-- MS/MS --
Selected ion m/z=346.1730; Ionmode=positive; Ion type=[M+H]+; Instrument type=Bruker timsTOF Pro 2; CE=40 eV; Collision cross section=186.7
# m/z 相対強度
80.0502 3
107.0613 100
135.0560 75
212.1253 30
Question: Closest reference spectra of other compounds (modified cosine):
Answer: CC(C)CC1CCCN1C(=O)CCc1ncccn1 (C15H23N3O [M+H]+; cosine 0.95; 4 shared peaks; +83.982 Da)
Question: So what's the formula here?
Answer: C19H21F2N3O
Question: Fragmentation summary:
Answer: 212.1253 C12H16F2N+; 135.0560 C7H7N2O+
Question: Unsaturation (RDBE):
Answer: 10
Question: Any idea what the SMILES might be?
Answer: C(c1ccc(F)c(F)c1)C1CCN(C(=O)CCc2ccncn2)CC1
